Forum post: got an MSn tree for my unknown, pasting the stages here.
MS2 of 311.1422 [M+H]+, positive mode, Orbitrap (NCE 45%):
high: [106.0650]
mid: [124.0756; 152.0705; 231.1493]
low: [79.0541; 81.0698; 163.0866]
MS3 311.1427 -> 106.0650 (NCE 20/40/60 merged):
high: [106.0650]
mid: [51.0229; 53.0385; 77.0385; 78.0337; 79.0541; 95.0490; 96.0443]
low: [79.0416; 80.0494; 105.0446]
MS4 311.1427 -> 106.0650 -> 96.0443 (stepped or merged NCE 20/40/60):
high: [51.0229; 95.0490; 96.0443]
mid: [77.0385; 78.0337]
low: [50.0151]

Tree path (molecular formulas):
C15H23N2O3S+ -(C8H15NO3S)-> C7H8N+
Question: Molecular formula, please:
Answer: C15H22N2O3S
Question: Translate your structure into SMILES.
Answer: CCc1cccnc1C(=O)N1CCCC(S(C)(=O)=O)CC1
